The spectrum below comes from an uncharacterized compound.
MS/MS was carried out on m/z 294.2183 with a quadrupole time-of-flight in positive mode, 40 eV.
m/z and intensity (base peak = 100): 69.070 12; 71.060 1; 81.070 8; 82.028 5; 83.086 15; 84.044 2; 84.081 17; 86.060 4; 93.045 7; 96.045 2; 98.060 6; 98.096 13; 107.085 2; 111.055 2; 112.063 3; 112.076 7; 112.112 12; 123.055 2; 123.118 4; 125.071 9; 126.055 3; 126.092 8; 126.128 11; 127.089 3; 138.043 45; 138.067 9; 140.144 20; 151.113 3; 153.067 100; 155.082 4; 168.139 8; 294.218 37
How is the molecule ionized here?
[M+H]+
What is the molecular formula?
C16H27N3O2
Assigned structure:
CCCC1(C)CCCN(C(=O)c2c(C)nn(C)c2OC)C1
